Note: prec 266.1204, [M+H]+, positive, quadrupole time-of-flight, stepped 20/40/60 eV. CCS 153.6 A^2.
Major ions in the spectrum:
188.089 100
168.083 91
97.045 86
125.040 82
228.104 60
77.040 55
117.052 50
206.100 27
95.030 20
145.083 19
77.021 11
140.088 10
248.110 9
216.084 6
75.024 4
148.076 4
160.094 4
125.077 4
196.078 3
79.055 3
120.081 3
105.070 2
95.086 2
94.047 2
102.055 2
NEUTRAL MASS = 265.1126
PRECURSOR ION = C11H18F2NO4+
FRAGMENTS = 248.110 C11H16F2NO3+; 216.084 C10H12F2NO2+; 206.100 C9H14F2NO2+; 188.089 C9H12F2NO+; 168.083 C6H12F2NO2+; 117.052 C6H7F2+; 95.030 C3H5F2O+; 77.021 C3H3F2+
NEUTRAL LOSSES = H2O (water) to 248.110
FORMULA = C11H17F2NO4
RDBE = 3
GROUPS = ester; amide; alcohol; methoxy
SMILES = C1CCC(O)(C(F)(F)C(=O)NC(C)C(=O)OC)C1
NAME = methyl (2S)-2-[2,2-difluoro-2-(1-hydroxycyclopentyl)acetamido]propanoate
